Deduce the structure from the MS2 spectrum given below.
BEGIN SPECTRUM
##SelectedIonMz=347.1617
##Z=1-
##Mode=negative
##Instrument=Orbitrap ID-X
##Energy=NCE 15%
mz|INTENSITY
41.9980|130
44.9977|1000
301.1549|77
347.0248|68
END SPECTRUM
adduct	[M+HCOO]-
neutral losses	CH2O2 (formic acid from the adduct) to 301.1549
formula	C17H22N2O3
smiles	CC(C)(C)OC(=O)NC1(c2ccc(C#N)cc2)CC(C)(O)C1
